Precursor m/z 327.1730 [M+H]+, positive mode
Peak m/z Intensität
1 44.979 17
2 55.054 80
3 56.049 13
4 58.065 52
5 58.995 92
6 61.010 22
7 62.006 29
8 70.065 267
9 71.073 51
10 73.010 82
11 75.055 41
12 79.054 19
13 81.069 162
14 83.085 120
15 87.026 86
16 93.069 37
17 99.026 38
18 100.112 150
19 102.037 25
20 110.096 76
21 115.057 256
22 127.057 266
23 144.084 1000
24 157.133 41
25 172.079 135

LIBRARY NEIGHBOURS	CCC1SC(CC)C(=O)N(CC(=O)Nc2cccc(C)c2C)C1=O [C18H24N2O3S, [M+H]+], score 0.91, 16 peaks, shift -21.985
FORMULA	C16H26N2O3S
GROUPS	amide; imide; thioether
SMILES	CCC1SC(CC)C(=O)N(CC(=O)NC2CCCCC2)C1=O
NAME	N-cyclohexyl-2-(2,6-diethyl-3,5-dioxothiomorpholin-4-yl)acetamide
INSTRUMENT	Orbitrap ID-X
COLLISION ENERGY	NCE 60
